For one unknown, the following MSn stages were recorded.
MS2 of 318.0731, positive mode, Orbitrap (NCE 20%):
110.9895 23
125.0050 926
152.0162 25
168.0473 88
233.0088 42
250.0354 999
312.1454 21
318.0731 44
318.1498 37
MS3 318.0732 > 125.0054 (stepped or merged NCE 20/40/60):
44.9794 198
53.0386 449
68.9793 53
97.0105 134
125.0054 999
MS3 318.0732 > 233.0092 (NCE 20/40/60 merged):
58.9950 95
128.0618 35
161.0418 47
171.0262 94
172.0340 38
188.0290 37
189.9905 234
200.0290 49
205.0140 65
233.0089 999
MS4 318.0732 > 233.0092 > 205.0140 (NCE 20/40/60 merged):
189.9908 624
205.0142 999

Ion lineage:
C15H16N3OS2+ -(C9H11N3S)-> C6H5OS+
C15H16N3OS2+ -(C3H7N3)-> C12H9OS2+ -(CO)-> C11H9S2+
What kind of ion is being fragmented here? [M+H]+
Which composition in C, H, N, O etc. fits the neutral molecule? C15H15N3OS2
Compound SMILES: Cc1csc(C(=O)NCC(c2ccsc2)n2cccn2)c1
